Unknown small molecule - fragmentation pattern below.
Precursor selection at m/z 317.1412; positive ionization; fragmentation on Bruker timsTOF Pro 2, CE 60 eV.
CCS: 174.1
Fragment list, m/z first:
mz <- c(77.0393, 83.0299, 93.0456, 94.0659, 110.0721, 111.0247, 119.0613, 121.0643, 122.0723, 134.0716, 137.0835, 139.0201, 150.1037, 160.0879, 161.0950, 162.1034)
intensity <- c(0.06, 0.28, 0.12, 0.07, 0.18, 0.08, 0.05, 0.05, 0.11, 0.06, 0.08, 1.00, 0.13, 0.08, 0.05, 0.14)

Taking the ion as [M+H]+, the neutral mass is 317.1412 - 1.0073 = 316.1339 Da.
Mass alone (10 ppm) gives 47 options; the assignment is C16H17FN4O2, error +1.2 ppm, RDBE 10.
Peak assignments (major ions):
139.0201 C7H4FO2+, loss of C9H14N4
134.0716 C7H8N3+, loss of C9H10FNO2
111.0247 C6H4FO+, loss of C10H14N4O
83.0299 C5H4F+, loss of C11H14N4O2
Which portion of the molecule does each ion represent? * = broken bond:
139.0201 *C(=O)c1c(O)cccc1F
111.0247 *c1c(O)cccc1F
Assigned: N-[(4,5-dicyclopropyl-4H-1,2,4-triazol-3-yl)methyl]-2-fluoro-6-hydroxybenzamide / C16H17FN4O2 / O=C(NCc1nnc(C2CC2)n1C1CC1)c1c(O)cccc1F
